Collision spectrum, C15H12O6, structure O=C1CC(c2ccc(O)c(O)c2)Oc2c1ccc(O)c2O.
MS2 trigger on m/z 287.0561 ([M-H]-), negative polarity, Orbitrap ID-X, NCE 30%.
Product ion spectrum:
287.0551 8 C15H11O6-
269.0444 6 C15H9O5-
169.0133 36
151.0028 40 C7H3O4-
135.0443 100 C8H7O2-
107.0132 3 C6H3O2-
